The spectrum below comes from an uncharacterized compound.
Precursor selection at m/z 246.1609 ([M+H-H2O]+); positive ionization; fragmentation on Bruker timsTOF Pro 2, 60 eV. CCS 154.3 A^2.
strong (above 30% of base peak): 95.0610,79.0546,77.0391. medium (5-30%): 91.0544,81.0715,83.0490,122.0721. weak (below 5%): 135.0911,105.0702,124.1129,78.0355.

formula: C14H21N3O2
smiles: Cc1cc(CC(=O)NC2C3CCC(C3)C2CO)n[nH]1
